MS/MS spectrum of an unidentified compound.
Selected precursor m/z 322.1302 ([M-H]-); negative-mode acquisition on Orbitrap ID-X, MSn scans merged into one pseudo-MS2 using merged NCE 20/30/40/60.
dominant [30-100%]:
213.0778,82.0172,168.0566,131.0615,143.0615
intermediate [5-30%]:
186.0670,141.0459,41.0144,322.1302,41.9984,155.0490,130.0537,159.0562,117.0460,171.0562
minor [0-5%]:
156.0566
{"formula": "C17H17N5O2", "smiles": "Cc1noc(C)c1CN1CC(O)=C(c2nc3ccccc3[nH]2)C1=N"}
